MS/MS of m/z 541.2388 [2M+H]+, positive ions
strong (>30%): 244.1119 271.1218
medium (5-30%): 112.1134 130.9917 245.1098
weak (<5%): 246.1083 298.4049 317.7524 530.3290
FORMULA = C11H18N4O2S
PRECURSOR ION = C22H37N8O4S2+
FRAGMENTS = 271.1218 C11H19N4O2S+, 130.9917 C3H3N2O2S+, 112.1134 C7H14N+
SMILES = CCCC(C#N)(CCC)NS(=O)(=O)c1c[nH]cn1
INSTRUMENT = Bruker timsTOF Pro 2
COLLISION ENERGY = 40 eV
CCS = 223.9
